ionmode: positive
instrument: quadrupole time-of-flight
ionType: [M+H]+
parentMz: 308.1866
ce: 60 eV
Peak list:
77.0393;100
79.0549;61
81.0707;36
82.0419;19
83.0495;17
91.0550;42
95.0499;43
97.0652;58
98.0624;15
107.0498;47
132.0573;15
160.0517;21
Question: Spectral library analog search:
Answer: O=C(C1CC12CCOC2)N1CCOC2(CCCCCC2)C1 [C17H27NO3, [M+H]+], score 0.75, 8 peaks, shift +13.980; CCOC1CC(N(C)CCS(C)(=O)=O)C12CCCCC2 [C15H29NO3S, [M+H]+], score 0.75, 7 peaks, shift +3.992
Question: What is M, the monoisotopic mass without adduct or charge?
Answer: 307.1784
Question: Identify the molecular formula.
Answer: C17H25NO4
Question: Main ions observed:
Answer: 97.0652 C6H9O+, 79.0549 C6H7+, 77.0393 C6H5+
Question: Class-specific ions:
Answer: 77.0393 = phenyl
Question: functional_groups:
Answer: amide; alcohol; benzene ring
Question: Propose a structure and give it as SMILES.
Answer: C1CCOCC1CNC(=O)C(Oc1ccccc1)C(C)(C)O
